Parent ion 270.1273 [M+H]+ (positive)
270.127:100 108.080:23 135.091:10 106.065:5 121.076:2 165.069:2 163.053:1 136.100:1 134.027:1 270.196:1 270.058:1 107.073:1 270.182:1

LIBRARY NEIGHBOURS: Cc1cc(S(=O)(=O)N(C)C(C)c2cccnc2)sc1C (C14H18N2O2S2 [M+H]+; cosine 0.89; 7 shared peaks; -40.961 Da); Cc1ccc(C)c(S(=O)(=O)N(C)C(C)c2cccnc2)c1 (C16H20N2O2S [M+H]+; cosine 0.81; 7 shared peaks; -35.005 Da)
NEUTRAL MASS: 269.1198
FORMULA: C12H19N3O2S
PRECURSOR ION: C12H20N3O2S+
FRAGMENTS: 135.091 C8H11N2+; 108.080 C7H10N+; 106.065 C7H8N+
SMILES: CC(c1cccnc1)N(C)S(=O)(=O)N1CCCC1
INSTRUMENT: Orbitrap ID-X
COLLISION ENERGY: 20% (normalized)
